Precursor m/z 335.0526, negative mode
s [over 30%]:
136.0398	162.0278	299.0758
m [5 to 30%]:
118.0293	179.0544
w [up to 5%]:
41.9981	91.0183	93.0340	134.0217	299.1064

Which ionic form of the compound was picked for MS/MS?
[M+Cl]-
Monoisotopic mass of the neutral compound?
300.0834
Neutral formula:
C12H11F3N4O2
Proposed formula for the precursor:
C12H11ClF3N4O2-
Fragment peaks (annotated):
299.0758 C12H10F3N4O2-; 179.0544 C5H6F3N4-; 162.0278 C5H3F3N3-; 136.0398 C7H6NO2-; 118.0293 C7H4NO-
Please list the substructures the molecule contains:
amide, phenol, benzene ring, trifluoromethyl
Structure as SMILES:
CC(NC(=O)c1ccccc1O)c1nc(C(F)(F)F)n[nH]1
Instrument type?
Orbitrap ID-X
Energy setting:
stepped or merged NCE 15/20/60
